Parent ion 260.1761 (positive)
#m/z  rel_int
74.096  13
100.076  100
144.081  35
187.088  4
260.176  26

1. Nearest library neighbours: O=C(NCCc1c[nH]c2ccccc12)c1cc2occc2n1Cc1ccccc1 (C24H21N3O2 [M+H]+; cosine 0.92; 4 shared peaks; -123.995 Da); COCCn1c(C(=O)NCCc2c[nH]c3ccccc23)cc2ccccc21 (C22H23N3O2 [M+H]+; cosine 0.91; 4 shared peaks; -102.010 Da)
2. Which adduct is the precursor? [M+H]+
3. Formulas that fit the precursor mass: C15H21N3O (+1.4 ppm), C13H26NO2P (-5.0 ppm), C10H21F4N3 (+6.4 ppm); 6 CHNOPSFCl formulas within 10 ppm
4. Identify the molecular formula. C15H21N3O
5. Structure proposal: CC(C)N(C)C(=O)NCCc1ccc2[nH]ccc2c1
6. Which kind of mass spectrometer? Bruker timsTOF Pro 2
7. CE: 20 eV
8. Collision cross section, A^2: 159.1
